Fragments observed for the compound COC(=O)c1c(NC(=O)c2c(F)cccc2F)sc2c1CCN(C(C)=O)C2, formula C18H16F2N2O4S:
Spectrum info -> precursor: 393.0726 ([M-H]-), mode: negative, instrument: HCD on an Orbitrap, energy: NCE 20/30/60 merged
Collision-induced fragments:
strong (>30%): 93.0146 [C6H2F-] 113.0206 [C6H3F2-] 393.0727 [C18H15F2N2O4S-]
medium (5-30%): 44.9978 [CHO2-] 251.0486 [C11H11N2O3S-] 322.0339
weak (<5%): 219.0223
